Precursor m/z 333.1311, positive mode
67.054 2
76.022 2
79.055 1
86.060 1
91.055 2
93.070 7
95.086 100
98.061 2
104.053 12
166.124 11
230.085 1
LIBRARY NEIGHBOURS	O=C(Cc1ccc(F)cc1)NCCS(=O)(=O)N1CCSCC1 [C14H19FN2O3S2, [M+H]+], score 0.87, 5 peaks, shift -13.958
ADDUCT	[M+H]+
FORMULA	C14H24N2O3S2
SMILES	O=C(NCCS(=O)(=O)N1CCSCC1)C1CC2CCC1C2
INSTRUMENT	Bruker timsTOF Pro 2
COLLISION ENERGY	60 eV
CCS	179.0
